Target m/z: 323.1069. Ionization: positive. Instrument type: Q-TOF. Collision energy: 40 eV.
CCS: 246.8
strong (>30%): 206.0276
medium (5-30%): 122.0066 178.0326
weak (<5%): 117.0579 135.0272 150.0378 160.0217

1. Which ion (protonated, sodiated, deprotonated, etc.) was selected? [M+H]+
2. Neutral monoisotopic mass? 322.0987
3. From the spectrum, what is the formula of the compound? C15H18N2O4S
4. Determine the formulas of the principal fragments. 206.0276 C10H8NO2S+, 178.0326 C9H8NOS+, 150.0378 C8H8NS+, 122.0066 C6H4NS+
5. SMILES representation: COC(=O)C(C)CNC(=O)c1ccc2c(c1)NC(=O)C(C)S2
